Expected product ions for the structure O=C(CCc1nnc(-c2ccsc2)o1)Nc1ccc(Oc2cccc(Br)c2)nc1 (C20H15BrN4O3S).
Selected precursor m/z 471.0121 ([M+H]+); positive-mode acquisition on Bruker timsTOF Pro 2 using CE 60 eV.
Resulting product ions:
**above 30% of base peak** 136.022,110.990,110.006
**5-30%** 109.011,137.018,207.022,165.012,153.012,186.081,151.033,141.059,179.030,184.063
**below 5%** 147.056,125.017,100.022,266.998,185.073,82.995,211.053
